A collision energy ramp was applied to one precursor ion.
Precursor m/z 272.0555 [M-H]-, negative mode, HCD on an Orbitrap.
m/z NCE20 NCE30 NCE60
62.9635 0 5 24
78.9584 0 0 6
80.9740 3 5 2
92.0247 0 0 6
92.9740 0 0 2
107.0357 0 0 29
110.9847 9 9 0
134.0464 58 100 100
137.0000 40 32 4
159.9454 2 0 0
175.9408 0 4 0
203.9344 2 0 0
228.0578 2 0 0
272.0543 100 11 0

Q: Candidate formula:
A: C8H12N5O4P
Q: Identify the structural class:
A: Purines and purine derivatives
Q: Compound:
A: Adefovir
Q: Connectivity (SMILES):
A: Nc1ncnc2c1ncn2CCOCP(=O)(O)O
